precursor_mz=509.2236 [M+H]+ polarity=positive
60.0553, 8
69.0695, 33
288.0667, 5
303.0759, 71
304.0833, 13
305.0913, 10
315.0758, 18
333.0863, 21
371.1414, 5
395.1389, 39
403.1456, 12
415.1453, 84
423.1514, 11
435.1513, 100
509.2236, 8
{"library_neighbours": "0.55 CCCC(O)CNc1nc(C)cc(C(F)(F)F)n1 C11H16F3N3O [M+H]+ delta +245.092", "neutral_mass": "508.2165", "candidate_formulas": "C24H31ClF2N6O2 (-0.4 ppm), C17H41N4O7PS2 (+1.8 ppm), C19H40Cl2FN4O4P (+2.9 ppm), C23H34FN6O2PS (-4.4 ppm), C24H36ClF3N2O2S (+4.9 ppm); 160 CHNOPSFCl formulas within 5 ppm", "formula": "C24H31ClF2N6O2", "smiles": "CC1CN(c2ncc(Cl)c(Nc3ccc4c(c3)n(CCC(C)(C)O)c(=O)n4C)n2)CC(C)C1(F)F", "instrument": "Orbitrap ID-X", "collision_energy": "NCE 45"}
